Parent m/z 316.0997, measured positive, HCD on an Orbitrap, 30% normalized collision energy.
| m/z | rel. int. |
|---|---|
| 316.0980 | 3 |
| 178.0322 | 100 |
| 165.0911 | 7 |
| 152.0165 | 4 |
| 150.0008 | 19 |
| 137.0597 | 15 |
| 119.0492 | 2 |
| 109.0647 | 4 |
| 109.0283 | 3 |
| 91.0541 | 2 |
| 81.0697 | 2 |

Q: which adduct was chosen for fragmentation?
[M+H]+
Chemical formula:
C17H17NO3S
What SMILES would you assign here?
c1(SCCOc2ccc(OCC)cc2)nc2ccccc2o1
